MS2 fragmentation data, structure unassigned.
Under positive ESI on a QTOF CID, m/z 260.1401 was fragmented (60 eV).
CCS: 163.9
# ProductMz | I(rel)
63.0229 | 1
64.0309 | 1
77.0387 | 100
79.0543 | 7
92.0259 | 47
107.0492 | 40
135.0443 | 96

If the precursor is [M+H]+, then M = 260.1401 - 1.0073 = 259.1328 Da.
Taking C14H17N3O2 from the 12 candidates at 10 ppm (+2.9 ppm error, RDBE 8).
Assign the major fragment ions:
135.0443 C8H7O2+, loss of C6H11N3; methylenedioxybenzyl or methoxybenzoyl
107.0492 C7H7O+, loss of C7H11N3O
79.0543 C6H7+, loss of C8H11N3O2
77.0387 C6H5+, loss of C8H13N3O2; phenyl
Any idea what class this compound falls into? Benzene and substituted derivatives
Identity: N-[3-(1H-imidazol-1-yl)propyl]-4-methoxybenzamide, C14H17N3O2, structure COc1ccc(C(=O)NCCCn2ccnc2)cc1.
